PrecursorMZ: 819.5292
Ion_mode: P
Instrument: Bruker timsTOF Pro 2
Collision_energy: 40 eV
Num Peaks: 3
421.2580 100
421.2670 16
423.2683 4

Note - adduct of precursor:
[2M+Na]+
Neutral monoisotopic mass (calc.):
398.2682
Formula:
C23H34N4O2
